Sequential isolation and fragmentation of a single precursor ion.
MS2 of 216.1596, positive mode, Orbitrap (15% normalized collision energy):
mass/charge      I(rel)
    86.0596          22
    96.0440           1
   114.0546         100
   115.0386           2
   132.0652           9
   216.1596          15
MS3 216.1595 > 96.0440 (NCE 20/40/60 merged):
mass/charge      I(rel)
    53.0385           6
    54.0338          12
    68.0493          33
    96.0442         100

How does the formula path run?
C11H22NO3+ -(C6H16O2)-> C5H6NO+
1. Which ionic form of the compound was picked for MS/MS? [M+H]+
2. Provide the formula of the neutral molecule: C11H21NO3
3. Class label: Carboxylic acids and derivatives / Amino acids, peptides, and analogues
4. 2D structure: CCCCCCOC(=O)CCC(=O)CN
5. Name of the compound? Hexaminolevulinate
